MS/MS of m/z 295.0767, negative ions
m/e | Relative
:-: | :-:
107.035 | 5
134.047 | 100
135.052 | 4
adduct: [M-H]-
formula: C14H12N6S
diagnostic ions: 134.047 = deprotonated adenine
smiles: c1ccc2sc(CCNc3ncnc4nc[nH]c34)nc2c1
name: N-[2-(1,3-benzothiazol-2-yl)ethyl]-7H-purin-6-amine
instrument: Bruker timsTOF Pro 2
collision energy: 20 eV
ccs: 192.1
